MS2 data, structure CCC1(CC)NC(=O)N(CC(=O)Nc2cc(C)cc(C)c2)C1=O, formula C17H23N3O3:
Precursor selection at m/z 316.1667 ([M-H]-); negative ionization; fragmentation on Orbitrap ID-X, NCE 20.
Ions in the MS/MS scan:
strong (>30%): 316.165 [C17H22N3O3-]
medium (5-30%): 203.081 [C11H11N2O2-] 287.126 [C15H17N3O3-]
weak (<5%): 41.998 [CNO-] 169.097 [C8H13N2O2-] 177.102 [C10H13N2O-] 273.159 [C16H21N2O2-]
